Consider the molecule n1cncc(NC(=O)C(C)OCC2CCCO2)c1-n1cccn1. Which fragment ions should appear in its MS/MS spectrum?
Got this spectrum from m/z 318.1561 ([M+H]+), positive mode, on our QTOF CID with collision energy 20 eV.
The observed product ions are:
67.0544	6	C5H7+
85.0649	100	C5H9O+
101.0602	4	C5H9O2+
129.0916	26	C7H13O2+
162.0779	31	C7H8N5+
188.0939	25	C9H10N5+
216.0884	3	C10H10N5O+
234.0988	4	C10H12N5O2+
318.1562	49	C15H20N5O3+
